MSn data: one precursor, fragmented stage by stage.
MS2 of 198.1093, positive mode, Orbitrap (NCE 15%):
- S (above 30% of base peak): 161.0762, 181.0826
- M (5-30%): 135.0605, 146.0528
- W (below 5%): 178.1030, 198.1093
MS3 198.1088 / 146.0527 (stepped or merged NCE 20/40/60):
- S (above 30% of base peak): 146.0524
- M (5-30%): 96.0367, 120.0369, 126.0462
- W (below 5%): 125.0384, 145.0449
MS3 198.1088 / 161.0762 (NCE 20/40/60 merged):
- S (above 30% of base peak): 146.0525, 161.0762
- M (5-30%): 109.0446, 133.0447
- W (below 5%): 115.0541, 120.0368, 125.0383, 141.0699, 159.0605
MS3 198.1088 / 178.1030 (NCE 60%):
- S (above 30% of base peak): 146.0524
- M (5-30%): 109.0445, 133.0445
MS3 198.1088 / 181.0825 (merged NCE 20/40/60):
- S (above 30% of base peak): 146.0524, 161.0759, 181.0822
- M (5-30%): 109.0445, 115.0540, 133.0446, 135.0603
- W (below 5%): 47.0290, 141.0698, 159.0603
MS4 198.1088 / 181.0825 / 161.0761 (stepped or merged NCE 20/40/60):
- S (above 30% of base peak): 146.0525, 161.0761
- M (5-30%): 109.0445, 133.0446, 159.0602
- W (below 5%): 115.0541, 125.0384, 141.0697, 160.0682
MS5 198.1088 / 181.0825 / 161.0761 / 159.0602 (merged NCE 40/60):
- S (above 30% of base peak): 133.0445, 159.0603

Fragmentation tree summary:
C11H14F2N+, minus CH7FN gives C10H7F+
C11H14F2N+, minus FH4N gives C11H10F+
C11H14F2N+, minus FH gives C11H13FN+
C11H14F2N+, minus H3N gives C11H11F2+, minus FH gives C11H10F+, minus H2 gives C11H8F+
ADDUCT	[M+H]+
FORMULA	C11H13F2N
SMILES	NCC(=CF)CCc1ccc(F)cc1
NAME	Mofegiline
